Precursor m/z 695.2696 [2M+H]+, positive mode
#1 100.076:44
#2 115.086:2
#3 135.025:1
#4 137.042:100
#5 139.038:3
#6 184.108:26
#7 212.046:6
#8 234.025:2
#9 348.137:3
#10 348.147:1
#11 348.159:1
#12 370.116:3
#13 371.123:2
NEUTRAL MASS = 347.1304
FORMULA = C17H21N3O3S
GROUPS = amide, methoxy, pyrrolidine, thiophene
SMILES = COC1CC(c2nc(C)no2)N(C(=O)C2CCCc3sccc32)C1
INSTRUMENT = Bruker timsTOF Pro 2
COLLISION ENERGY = 60 eV
CCS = 246.2
